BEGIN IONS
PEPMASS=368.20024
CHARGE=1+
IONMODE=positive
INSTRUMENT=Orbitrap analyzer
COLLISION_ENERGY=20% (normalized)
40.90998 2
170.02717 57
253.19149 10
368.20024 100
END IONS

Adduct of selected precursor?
[M+H]+
Anyone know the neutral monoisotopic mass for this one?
367.1930
What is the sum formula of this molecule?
C18H29N3O3S
Lost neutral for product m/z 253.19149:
C4H5NOS
rdbe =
6
Structure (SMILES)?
c1(C)csc(=O)n1CCC(=O)N1CCC(CCN2CCOCC2)CC1
